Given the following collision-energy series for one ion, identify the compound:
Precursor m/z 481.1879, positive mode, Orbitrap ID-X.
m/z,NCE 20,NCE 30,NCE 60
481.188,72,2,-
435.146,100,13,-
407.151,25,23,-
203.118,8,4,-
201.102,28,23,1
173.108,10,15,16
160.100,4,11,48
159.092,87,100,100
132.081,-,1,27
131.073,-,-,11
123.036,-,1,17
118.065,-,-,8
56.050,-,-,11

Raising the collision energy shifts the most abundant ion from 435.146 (C23H20FN4O4+) to 159.092 (C10H11N2+).
adduct	[M+H]+
formula	C25H25FN4O5
smiles	CCOC(=O)c1nn(-c2ccc(F)cc2)c(=O)cc1OCC(=O)N1CCN(c2ccccc2)CC1
